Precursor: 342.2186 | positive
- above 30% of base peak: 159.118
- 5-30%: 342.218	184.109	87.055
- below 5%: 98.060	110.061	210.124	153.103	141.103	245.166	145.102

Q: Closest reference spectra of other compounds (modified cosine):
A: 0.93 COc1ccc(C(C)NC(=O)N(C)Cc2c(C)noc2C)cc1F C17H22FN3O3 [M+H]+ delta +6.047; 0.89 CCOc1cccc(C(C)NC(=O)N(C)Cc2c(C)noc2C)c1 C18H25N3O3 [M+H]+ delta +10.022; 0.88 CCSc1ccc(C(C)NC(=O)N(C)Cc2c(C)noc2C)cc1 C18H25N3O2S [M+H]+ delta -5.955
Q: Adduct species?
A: [M+H]+
Q: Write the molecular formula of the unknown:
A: C20H27N3O2
Q: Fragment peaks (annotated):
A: 210.124 C10H16N3O2+; 184.109 C8H14N3O2+; 159.118 C12H15+; 110.061 C6H8NO+; 98.060 C5H8NO+; 87.055 C3H7N2O+
Q: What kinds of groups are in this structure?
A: urea, benzene ring
Q: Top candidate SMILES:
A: Cc1noc(C)c1CN(C)C(=O)NC(C)c1ccc2c(c1)CCCC2
Q: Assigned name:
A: 3-[(3,5-dimethyl-1,2-oxazol-4-yl)methyl]-3-methyl-1-[1-(5,6,7,8-tetrahydronaphthalen-2-yl)ethyl]urea
Q: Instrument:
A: Bruker timsTOF Pro 2
Q: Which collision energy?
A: 20 eV
Q: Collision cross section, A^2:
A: 184.8
